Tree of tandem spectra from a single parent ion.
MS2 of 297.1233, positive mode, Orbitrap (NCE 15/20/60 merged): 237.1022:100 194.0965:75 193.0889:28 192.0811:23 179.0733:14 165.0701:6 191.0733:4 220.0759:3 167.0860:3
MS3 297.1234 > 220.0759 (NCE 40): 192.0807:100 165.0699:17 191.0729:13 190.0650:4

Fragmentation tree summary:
C17H17N2O3+ -(C2H7NO2)-> C15H10NO+
- Ionization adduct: [M+H]+
- Formula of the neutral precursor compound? C17H16N2O3
- Class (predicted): Organoheterocyclic compounds > Benzazepines > Dibenzazepines
- Elucidated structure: CC(=O)OC1Cc2ccccc2N(C(N)=O)c2ccccc21
- Compound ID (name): Eslicarbazepine acetate
